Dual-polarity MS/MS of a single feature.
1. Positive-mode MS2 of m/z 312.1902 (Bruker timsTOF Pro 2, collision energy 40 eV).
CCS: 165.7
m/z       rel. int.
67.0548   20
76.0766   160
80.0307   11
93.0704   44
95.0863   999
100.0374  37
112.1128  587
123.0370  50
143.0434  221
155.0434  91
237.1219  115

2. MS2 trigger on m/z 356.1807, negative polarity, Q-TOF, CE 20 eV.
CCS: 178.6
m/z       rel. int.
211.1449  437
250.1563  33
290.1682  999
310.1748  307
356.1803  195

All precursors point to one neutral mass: 311.1829 from 312.1902 as [M+H]+; 311.1825 from 356.1807 as [M+HCOO]-.
FORMULA: C13H24F3N3O2
FRAGMENTS: from the [M+HCOO]- precursor, 310.1748 C13H23F3N3O2-; 290.1682 C13H22F2N3O2-; 250.1563 C13H20N3O2-; 211.1449 C11H19N2O2-
SMILES: CN(CCO)C1(CNC(=O)NCC(F)(F)F)CCCCC1
